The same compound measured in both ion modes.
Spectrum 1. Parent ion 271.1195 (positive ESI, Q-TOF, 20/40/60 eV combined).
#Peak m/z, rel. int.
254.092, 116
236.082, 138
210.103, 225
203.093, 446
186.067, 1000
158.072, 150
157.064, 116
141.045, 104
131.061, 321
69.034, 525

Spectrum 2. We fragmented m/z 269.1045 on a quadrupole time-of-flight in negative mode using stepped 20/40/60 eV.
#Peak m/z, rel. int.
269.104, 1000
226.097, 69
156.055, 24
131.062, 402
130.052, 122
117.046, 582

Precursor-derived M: 270.1122 from 271.1195 as [M+H]+; 270.1118 from 269.1045 as [M-H]-.
Write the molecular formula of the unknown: C14H14N4O2. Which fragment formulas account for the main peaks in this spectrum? from the [M+H]+ precursor, 210.103 C13H12N3+, 203.093 C10H11N4O+, 186.067 C10H8N3O+, 158.072 C9H8N3+, 69.034 C4H5O+. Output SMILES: NC(=O)c1ccn(-c2ccccc2NC(=O)C2CC2)n1.
